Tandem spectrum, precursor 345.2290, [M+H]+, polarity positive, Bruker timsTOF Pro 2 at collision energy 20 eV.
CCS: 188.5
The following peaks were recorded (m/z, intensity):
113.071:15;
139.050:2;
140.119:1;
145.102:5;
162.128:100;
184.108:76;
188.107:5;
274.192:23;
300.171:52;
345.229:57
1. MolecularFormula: C19H28N4O2
2. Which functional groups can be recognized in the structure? urea, benzene ring, pyrrolidine
3. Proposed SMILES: CCNC(=O)N1CCC(NC(=O)N2Cc3ccccc3C(C)(C)C2)C1
